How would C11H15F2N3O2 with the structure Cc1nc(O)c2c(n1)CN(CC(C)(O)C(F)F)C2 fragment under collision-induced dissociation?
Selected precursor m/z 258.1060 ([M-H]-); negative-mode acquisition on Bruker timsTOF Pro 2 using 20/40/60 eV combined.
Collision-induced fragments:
[105.046, 0.032; 122.048, 0.029; 135.056, 0.254; 137.072, 0.024; 148.051, 0.082; 150.067, 0.215; 160.051, 0.058; 162.067, 0.156; 164.083, 0.087; 180.058, 0.025; 218.094, 0.051; 258.107, 1.000]
CCS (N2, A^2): 157.5
